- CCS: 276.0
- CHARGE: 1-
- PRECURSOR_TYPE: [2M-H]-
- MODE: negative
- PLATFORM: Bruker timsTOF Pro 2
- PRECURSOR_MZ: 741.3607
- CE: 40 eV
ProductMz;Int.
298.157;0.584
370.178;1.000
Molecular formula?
C20H25N3O4
Enter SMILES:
Cc1c(C(=O)N(CCC(=O)O)C2CCOCC2)cnn1Cc1ccccc1
Proposed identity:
3-[1-(1-benzyl-5-methyl-1H-pyrazol-4-yl)-N-(oxan-4-yl)formamido]propanoic acid
